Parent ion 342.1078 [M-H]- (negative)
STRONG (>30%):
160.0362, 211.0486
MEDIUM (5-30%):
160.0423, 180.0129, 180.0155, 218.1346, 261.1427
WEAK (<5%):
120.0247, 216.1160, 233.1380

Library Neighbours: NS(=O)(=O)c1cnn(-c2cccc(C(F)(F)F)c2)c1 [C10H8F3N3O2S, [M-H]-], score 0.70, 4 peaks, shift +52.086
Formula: C15H16F3N3O3
Precursor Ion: C15H15F3N3O3-
Smiles: C(=O)(NC(CO)COC)c1ccn(-c2cccc(C(F)(F)F)c2)n1
Instrument: Bruker timsTOF Pro 2
Collision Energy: stepped 20/40/60 eV
Ccs: 184.6
